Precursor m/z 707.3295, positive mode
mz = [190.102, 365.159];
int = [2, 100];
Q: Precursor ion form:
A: [2M+Na]+
Q: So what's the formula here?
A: C18H22N4O3
Q: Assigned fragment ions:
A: 365.159 C18H22N4NaO3+
Q: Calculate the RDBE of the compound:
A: 10
Q: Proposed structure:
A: C(C#N)c1ccc(OCC(=O)N2CCC(N3CCNC3=O)CC2)cc1
Q: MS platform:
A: Bruker timsTOF Pro 2
Q: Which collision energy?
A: 60 eV
Q: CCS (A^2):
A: 248.2
